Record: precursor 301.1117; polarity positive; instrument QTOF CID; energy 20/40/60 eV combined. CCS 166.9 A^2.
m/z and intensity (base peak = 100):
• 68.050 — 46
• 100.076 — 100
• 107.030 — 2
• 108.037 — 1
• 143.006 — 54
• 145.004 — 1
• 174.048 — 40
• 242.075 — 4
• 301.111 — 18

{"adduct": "[M+H]+", "formula": "C14H18ClFN2O2", "smiles": "COC1CNC(C(=O)N(C)Cc2ccc(F)cc2Cl)C1"}
